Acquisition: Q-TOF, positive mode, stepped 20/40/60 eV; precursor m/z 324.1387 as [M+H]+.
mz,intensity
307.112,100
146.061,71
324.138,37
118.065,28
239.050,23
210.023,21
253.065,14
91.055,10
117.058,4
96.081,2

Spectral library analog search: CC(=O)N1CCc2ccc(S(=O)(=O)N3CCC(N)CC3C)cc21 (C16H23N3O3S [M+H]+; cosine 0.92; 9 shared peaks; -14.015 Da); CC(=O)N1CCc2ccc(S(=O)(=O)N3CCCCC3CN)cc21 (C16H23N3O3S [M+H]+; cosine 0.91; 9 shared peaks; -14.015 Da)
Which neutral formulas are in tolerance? C23H17NO (+1.3 ppm), C20H18FNO2 (-2.3 ppm), C15H21N3O3S (+3.3 ppm), C16H14FN7 (+6.0 ppm); 41 CHNOPSFCl formulas within 10 ppm
Neutral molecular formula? C15H21N3O3S
MS2 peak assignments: 307.112 C15H19N2O3S+; 239.050 C10H11N2O3S+; 210.023 C9H8NO3S+; 146.061 C9H8NO+; 118.065 C8H8N+
Class-specific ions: 91.055 = benzyl/tropylium
Give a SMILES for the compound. CC1CC(N)CCN1S(=O)(=O)c1ccc2c(c1)C(=O)NCC2
Identified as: 7-[(4-amino-2-methylpiperidin-1-yl)sulfonyl]-1,2,3,4-tetrahydroisoquinolin-1-one
